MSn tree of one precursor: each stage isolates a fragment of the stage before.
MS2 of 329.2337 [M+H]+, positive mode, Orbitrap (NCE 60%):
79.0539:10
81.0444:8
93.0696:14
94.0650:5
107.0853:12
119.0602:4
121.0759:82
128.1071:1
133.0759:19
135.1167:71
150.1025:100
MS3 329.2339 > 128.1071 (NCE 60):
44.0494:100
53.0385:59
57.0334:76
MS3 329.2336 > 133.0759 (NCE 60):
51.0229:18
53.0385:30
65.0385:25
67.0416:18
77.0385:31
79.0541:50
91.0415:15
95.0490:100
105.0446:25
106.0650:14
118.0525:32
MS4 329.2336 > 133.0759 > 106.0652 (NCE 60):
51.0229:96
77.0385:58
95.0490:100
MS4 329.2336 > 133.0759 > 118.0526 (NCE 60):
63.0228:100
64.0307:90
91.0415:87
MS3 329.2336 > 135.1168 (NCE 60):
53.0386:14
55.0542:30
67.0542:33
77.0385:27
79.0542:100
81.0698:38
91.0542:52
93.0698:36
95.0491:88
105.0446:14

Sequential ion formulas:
C19H29N4O+ -(C11H20N2O)-> C8H9N2+ -(CHN)-> C7H8N+
C19H29N4O+ -(C11H20N2O)-> C8H9N2+ -(CH3)-> C7H6N2+
C19H29N4O+ -(C9H14N4O)-> C10H15+
{"formula": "C19H28N4O", "smiles": "O=C(CN1CCCC1c1ccn[nH]1)NC1C2CC3CC(C2)CC1C3"}
